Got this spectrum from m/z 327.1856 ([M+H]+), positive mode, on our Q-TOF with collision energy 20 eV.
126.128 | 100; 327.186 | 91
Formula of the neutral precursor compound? C15H26N4O2S. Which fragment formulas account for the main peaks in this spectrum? 126.128 C8H16N+. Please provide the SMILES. CN(C(C)(C)CN1CCCC1)S(=O)(=O)c1cnc2n1CCC2.
